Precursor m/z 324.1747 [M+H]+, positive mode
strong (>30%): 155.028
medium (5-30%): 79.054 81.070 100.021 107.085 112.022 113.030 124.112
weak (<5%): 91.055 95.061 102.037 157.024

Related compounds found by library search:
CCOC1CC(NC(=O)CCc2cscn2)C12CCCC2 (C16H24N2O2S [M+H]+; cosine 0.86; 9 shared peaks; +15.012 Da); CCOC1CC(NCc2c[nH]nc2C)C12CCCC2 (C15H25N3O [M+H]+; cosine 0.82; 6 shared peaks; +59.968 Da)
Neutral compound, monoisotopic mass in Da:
323.1667
Which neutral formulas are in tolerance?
C13H26FN3O3S (-1.4 ppm), C16H25N3O2S (+2.1 ppm), C11H26ClN7S (+4.7 ppm), C9H22FN9OS (+6.9 ppm), C13H21N7O3 (-9.8 ppm); 28 CHNOPSFCl formulas within 10 ppm
Suggest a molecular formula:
C16H25N3O2S
Suggested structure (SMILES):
CCOC1CC(NC(=O)NCc2scnc2C)C12CCCC2
Compound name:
3-{3-ethoxyspiro[3.4]octan-1-yl}-1-[(4-methyl-1,3-thiazol-5-yl)methyl]urea
Which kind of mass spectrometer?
Bruker timsTOF Pro 2
CE:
40 eV
Collision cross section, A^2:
185.8
